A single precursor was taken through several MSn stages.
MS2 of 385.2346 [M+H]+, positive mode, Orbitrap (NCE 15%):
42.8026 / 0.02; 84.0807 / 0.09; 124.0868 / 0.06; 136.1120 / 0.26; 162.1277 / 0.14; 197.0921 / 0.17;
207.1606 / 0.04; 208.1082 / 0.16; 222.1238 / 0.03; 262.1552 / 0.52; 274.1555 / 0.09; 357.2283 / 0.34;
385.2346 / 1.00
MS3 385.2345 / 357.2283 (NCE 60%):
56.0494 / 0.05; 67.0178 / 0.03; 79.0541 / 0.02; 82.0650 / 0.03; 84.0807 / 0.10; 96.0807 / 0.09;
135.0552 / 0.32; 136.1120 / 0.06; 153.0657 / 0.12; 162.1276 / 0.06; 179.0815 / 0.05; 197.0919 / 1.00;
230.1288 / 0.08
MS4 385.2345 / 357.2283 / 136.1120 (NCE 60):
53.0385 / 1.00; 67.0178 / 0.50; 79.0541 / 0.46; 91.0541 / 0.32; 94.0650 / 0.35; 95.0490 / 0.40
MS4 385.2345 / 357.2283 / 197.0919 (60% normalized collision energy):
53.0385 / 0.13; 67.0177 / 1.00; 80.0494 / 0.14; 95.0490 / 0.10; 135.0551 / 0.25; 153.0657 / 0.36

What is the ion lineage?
C20H29N6O2+, minus N2 gives C20H29N4O2+
1. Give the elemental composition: C20H28N6O2
2. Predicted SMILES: CC1Cc2c(C(=O)N3CCC(n4nnc5c4CCCC5)CC3)n[nH]c2C(C)O1
